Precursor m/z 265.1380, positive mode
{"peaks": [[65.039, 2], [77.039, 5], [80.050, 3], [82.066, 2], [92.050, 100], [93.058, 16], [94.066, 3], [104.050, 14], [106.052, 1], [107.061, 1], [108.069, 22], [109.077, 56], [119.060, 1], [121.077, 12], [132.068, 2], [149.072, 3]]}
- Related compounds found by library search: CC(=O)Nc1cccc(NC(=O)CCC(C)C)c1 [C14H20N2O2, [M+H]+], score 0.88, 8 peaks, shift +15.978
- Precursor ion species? [M+H]+
- Monoisotopic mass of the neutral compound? 264.1296
- Molecular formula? C14H20N2OS
- Fragment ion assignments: 121.077 C7H9N2+; 109.077 C6H9N2+; 108.069 C6H8N2+; 104.050 C7H6N+; 94.066 C6H8N+; 93.058 C6H7N+; 92.050 C6H6N+; 77.039 C6H5+
- Structure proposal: C1CCCC1Nc1cccc(NC(=O)CSC)c1
- MS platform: Bruker timsTOF Pro 2
- CE: 60 eV
- Collision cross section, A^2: 169.3
